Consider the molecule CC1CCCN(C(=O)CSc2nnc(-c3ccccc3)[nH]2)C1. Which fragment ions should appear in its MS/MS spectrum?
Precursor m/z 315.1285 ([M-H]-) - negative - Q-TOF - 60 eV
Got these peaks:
	188.029  358 C9H6N3S-
	175.020  186
	160.023  115
	147.015  999
	146.006  25
	144.057  213 C8H6N3-
	112.983  25
	90.033  36 C6H4N-
	84.986  140 C2HN2S-
